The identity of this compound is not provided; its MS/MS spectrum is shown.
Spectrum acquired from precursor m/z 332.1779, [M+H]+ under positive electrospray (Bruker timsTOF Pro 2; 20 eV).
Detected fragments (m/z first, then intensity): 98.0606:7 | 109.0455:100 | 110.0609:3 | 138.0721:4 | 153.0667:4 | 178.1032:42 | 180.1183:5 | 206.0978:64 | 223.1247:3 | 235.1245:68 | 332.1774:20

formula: C18H22FN3O2
smiles: Cc1noc(C)c1CNC(=O)N(Cc1ccccc1F)C1CCC1
